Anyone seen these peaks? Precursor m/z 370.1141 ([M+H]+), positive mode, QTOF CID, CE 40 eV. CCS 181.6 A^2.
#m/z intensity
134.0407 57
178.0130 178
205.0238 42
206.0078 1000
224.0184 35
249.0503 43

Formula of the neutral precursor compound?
C18H16FN5OS
Degrees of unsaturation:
13
Propose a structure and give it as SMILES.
c1cc(-c2nc(C(=O)N3CCN(c4cnccn4)CC3)cs2)ccc1F
